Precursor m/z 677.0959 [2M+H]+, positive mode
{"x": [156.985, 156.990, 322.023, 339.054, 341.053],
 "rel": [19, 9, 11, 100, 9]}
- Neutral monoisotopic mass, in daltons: 338.0445
- Which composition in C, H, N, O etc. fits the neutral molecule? C13H11ClF4N2O2
- Identify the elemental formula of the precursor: C26H23Cl2F8N4O4+
- Annotated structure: NC(=O)C1CN(C(=O)c2ccc(Cl)c(F)c2)CC1C(F)(F)F
- Which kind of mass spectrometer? Bruker timsTOF Pro 2
- Energy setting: 40 eV
- CCS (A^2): 239.4
